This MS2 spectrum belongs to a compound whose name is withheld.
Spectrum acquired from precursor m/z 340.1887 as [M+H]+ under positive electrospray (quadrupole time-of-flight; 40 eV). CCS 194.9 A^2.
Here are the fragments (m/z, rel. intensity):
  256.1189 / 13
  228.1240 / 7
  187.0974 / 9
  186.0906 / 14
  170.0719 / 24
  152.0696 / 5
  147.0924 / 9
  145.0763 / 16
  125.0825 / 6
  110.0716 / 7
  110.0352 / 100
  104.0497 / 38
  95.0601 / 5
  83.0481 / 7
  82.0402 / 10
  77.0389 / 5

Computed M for [M+H]+: 340.1887 - 1.0073 = 339.1814
34 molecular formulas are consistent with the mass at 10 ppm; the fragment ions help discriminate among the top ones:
C14H22FN7O2 -1.4 ppm, 84%
C17H21N7O +2.0 ppm, 90%
C15H26N5O2P -2.9 ppm, 79%
C16H25N3O5 +5.9 ppm, 81%
With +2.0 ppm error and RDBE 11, C17H21N7O fits the fragments better than the alternatives.
How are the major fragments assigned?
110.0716 C5H8N3+, loss of C12H14N4O
110.0352 C4H4N3O+, loss of C13H18N4
104.0497 C7H6N+, loss of C10H16N6O
82.0402 C3H4N3+, loss of C14H18N4O
77.0389 C6H5+, loss of C11H17N7O; phenyl
Observed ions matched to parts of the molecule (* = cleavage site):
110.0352 *C(=O)Nc1cnn(*)c1
82.0402 *Nc1cnn(*)c1
77.0389 *c1ccccc1
Assigned: N-(1-tert-butyl-1H-pyrazol-4-yl)-2-(5-phenyl-2H-1,2,3,4-tetrazol-2-yl)propanamide / C17H21N7O / CC(C(=O)Nc1cnn(C(C)(C)C)c1)n1nnc(-c2ccccc2)n1
